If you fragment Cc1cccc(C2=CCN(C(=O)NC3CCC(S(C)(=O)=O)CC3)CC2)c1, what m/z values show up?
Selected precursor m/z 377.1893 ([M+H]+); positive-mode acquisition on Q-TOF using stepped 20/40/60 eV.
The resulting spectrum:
81.070 6
128.063 16
129.070 10
131.086 8
141.071 13
142.078 47
143.086 35
145.102 4
157.102 46
171.081 26
172.113 7
174.128 9
178.091 8
200.108 100
233.096 8
377.190 86
